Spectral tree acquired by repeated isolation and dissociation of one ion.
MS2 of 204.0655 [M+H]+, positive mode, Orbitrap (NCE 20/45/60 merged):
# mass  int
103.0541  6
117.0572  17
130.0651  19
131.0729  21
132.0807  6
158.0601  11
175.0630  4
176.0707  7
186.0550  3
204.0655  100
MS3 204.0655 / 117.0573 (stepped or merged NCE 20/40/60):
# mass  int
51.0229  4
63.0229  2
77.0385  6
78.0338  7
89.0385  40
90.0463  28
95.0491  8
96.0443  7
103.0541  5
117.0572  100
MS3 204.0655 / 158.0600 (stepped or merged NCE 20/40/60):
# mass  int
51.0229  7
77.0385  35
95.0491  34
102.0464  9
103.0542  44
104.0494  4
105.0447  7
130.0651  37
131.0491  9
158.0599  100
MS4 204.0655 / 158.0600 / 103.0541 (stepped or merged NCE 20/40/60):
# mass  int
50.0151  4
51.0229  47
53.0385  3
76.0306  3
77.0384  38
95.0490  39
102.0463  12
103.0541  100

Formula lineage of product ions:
C11H10NO3+, minus C3H3O3 gives C8H7N+
C11H10NO3+, minus CH2O2 gives C10H8NO+, minus C2HNO gives C8H7+
- Molecular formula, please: C11H9NO3
- What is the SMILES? Cc1nc(-c2ccco2)ccc1C(=O)O
